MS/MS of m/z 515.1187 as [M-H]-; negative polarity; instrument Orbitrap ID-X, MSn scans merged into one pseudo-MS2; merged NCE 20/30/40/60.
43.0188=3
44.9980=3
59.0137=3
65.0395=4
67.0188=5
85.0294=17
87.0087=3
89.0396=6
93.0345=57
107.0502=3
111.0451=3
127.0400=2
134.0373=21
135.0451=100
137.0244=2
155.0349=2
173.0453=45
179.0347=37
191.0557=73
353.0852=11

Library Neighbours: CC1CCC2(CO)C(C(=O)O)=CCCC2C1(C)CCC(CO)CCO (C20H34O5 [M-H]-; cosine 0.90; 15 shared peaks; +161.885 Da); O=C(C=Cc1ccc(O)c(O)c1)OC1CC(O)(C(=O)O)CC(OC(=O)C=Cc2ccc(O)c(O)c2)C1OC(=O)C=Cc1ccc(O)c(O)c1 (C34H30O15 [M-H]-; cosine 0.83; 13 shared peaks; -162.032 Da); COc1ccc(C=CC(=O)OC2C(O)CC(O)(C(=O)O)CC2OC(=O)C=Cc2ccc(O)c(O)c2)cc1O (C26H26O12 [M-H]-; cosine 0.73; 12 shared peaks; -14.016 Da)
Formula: C25H24O12
Rdbe: 14
Class: Organic oxygen compounds > Organooxygen compounds > Alcohols and polyols
Np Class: Shikimates and Phenylpropanoids / Phenylpropanoids (C6-C3)
Smiles: O=C(C=Cc1ccc(O)c(O)c1)OC1CC(O)(C(=O)O)CC(O)C1OC(=O)C=Cc1ccc(O)c(O)c1
